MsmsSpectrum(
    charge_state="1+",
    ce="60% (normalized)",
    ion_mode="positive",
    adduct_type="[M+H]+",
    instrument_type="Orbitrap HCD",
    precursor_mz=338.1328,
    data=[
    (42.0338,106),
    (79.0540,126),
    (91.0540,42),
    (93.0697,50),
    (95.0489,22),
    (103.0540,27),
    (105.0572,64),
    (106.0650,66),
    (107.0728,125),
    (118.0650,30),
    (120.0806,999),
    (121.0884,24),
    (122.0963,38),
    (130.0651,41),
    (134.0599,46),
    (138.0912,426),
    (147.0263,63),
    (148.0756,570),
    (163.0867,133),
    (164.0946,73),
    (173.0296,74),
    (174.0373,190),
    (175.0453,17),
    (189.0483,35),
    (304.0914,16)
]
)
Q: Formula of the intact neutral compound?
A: C19H19N3OS
Q: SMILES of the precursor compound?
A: CN(C)c1cccc(C(=O)NCc2cncc(-c3cccs3)c2)c1
